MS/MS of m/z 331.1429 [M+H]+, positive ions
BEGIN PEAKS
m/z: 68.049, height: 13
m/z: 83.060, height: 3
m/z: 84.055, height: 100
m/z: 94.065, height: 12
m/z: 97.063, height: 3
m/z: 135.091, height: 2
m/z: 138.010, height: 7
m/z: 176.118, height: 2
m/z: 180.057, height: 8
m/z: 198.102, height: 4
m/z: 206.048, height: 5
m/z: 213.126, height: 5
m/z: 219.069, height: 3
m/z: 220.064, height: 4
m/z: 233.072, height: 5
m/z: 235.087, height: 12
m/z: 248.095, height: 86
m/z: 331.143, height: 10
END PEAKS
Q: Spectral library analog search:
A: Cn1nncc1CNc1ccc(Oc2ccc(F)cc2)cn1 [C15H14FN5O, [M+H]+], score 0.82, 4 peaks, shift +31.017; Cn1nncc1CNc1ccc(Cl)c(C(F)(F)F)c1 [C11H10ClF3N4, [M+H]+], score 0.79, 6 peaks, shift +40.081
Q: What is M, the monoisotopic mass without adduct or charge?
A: 330.1360
Q: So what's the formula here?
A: C16H19ClN6
Q: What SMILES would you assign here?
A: Cn1nncc1CNc1cnn(-c2ccccc2Cl)c1C(C)C
Q: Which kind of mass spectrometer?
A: Orbitrap ID-X
Q: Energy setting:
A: NCE 30
